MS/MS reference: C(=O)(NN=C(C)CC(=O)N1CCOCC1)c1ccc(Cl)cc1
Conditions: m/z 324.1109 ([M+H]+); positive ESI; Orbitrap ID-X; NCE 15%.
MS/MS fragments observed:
  237.0425 = 100.0% <C11H10ClN2O2+>
  88.0754 = 88.1% <C4H10NO+>
  138.9943 = 60.1% <C7H4ClO+>
  168.1132 = 4.1% <C8H14N3O+>
